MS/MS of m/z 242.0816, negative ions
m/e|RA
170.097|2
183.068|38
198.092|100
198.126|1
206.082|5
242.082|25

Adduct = [M-H]-
Neutral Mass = 243.0895
Formula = C14H13NO3
Precursor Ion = C14H12NO3-
Fragments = 198.092 C13H12NO-; 183.068 C12H9NO-
Smiles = Cc1cc(=O)n(-c2ccccc2)c(C)c1C(=O)O
Instrument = Orbitrap ID-X
Collision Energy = NCE 15
